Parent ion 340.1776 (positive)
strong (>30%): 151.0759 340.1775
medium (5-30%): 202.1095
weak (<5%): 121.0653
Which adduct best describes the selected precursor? [M+H]+
Elemental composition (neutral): C18H21N5O2
Top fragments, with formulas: 202.1095 C10H12N5+; 151.0759 C9H11O2+
Rings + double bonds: 11
Functional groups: methoxy; benzene ring; pyrazole
Q: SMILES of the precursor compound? COc1ccc(CNc2cncc(-n3nc(C)cc3C)n2)c(OC)c1
MS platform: Bruker timsTOF Pro 2
CE: 20 eV
Collision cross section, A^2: 189.2
